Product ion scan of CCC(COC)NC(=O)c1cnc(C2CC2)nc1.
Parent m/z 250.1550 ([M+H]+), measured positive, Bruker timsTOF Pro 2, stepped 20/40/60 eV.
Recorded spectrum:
ions = {68.051: (2.6, "C4H6N+"), 70.030: (2.2, "C3H4NO+"), 80.050: (2.2, "C5H6N+"), 82.030: (3.7, "C4H4NO+"), 92.050: 3.9, 93.045: (2.9, "C5H5N2+"), 94.066: 2.8, 97.040: 2.3, 102.092: (2.4, "C5H12NO+"), 119.061: (8.1, "C7H7N2+"), 120.068: (5.3, "C7H8N2+"), 121.077: (11.3, "C7H9N2+"), 137.072: 11.2, 147.056: (15.4, "C8H7N2O+"), 149.072: (10.4, "C8H9N2O+"), 151.087: 2.9, 164.083: (9.0, "C8H10N3O+"), 218.129: (6.8, "C12H16N3O+"), 250.156: (100.0, "C13H20N3O2+")}
Collision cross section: 166.5
